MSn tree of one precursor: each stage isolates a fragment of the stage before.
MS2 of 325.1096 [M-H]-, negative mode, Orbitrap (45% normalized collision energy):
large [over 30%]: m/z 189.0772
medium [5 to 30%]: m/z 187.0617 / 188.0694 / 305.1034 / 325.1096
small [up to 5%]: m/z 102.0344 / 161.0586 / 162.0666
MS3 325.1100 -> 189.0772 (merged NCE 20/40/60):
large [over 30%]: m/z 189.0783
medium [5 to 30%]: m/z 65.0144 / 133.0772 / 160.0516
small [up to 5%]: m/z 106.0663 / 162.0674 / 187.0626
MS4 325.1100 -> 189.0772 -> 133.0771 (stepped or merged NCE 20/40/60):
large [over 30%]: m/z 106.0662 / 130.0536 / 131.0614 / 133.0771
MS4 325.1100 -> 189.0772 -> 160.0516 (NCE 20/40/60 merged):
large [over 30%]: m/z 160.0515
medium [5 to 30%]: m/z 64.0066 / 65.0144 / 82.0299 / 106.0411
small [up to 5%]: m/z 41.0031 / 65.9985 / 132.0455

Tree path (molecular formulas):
C17H14FN4O2- -(C8H5FO)-> C9H9N4O- -(CN2O)-> C8H9N2-
C17H14FN4O2- -(C8H5FO)-> C9H9N4O- -(CH3N)-> C8H6N3O-
Formula: C17H15FN4O2
Smiles: O=C(Cc1ccccc1F)N1CCc2c(nc3cc[nH]n3c2=O)C1
